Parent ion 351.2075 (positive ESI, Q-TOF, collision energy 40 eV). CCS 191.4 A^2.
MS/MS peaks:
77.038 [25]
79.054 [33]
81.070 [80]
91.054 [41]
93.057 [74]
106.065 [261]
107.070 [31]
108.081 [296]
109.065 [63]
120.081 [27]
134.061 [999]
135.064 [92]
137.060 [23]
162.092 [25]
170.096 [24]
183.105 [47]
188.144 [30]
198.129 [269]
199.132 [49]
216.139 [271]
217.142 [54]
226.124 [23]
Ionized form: [M+H]+. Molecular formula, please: C22H26N2O2. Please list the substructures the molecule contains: amide; benzene ring. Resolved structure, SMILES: CN(C(=O)C1CCC(C(=O)N(C)c2ccccc2)CC1)c1ccccc1.
